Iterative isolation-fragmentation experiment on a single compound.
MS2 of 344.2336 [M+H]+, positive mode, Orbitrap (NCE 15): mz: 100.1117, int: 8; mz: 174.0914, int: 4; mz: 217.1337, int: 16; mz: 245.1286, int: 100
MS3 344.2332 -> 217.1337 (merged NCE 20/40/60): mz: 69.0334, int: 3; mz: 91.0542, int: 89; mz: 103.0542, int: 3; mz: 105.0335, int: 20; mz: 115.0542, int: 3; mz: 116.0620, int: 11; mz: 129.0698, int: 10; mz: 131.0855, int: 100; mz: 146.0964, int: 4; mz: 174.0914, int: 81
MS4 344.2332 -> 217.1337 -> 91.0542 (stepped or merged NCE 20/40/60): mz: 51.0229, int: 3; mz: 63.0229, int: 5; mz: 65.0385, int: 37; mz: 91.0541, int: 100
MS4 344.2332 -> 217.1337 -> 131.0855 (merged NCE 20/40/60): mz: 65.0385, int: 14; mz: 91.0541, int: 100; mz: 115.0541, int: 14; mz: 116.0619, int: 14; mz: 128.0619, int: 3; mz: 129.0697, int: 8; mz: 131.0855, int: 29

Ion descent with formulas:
C20H30N3O2+ -(C7H13NO)-> C13H17N2O+ -(C6H10N2O)-> C7H7+
C20H30N3O2+ -(C7H13NO)-> C13H17N2O+ -(C3H6N2O)-> C10H11+
- what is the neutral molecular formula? C20H29N3O2
- Please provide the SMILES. CC(NC(=O)N1CCCC1c1ccccc1)C(=O)N1CCCCC1C
